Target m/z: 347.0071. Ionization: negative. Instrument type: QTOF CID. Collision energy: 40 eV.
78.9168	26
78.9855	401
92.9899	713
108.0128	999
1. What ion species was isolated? [M-H]-
2. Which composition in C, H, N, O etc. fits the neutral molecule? C12H17BrN2O3S
3. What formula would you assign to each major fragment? 108.0128 C2H6NO2S-, 92.9899 CH3NO2S-, 78.9855 CH3O2S-
4. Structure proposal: CNS(=O)(=O)CC(=O)NC(C)Cc1ccccc1Br
